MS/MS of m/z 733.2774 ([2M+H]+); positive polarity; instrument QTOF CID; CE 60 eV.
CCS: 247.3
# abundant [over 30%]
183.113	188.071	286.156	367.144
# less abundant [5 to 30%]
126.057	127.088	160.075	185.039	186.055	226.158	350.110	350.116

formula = C16H22N4O4S
groups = amide; lactam; secondary amine; sulfonamide; benzene ring; piperazine
smiles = CC1CN(C(=O)C2CC(=O)N(c3cccc(S(N)(=O)=O)c3)C2)CCN1
